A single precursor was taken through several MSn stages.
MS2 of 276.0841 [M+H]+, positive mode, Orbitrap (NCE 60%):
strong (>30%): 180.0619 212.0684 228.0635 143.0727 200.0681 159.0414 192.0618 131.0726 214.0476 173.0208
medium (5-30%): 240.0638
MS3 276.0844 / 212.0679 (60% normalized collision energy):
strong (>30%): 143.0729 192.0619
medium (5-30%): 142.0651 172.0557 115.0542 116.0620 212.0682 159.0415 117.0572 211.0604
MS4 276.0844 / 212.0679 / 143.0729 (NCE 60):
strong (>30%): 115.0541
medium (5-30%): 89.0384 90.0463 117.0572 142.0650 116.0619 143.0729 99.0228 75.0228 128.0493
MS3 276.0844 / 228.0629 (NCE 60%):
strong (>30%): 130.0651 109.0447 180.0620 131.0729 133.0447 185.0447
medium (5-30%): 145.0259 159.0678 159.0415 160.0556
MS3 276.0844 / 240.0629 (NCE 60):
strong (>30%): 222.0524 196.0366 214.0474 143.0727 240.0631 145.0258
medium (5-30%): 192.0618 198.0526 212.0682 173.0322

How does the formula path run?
C12H13F3NO3+, minus CH4O3 gives C11H9F3N+, minus CF3 gives C10H9N+
C12H13F3NO3+, minus CH4O2 gives C11H9F3NO+
C12H13F3NO3+, minus H4O2 gives C12H9F3NO+
What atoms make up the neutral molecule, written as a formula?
C12H12F3NO3
Write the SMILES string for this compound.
O=C(O)c1cc(C(F)(F)F)ccc1N1CCOCC1
